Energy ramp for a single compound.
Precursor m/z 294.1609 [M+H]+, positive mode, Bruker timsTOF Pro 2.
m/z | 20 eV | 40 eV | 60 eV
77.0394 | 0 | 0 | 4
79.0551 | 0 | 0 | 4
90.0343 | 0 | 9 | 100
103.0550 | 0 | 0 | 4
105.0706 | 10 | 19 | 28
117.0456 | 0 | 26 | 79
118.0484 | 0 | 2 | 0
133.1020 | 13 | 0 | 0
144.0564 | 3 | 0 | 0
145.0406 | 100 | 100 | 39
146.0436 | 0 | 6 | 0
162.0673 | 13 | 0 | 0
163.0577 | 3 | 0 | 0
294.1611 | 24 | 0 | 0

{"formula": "C18H19N3O", "smiles": "Cc1ccccc1CC(C)NC(=O)c1cccc2cn[nH]c12"}
